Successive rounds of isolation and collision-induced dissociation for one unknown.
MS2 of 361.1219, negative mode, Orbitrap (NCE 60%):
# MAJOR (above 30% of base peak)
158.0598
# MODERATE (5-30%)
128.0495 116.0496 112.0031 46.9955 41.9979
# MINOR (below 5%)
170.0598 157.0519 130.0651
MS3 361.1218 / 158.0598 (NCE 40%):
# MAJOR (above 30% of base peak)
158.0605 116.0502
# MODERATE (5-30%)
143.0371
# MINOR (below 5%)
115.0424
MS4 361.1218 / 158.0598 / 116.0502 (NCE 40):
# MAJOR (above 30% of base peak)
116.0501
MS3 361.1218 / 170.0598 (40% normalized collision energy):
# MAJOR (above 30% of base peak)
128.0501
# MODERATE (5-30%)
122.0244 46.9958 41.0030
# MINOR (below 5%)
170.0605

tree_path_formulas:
C18H21N2O4S-, minus C7H13NO3S gives C11H8NO-
adduct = [M-H]-
formula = C18H22N2O4S
smiles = COC(=O)C(CCSC)NC(=O)Cn1cc(C(C)=O)c2ccccc21
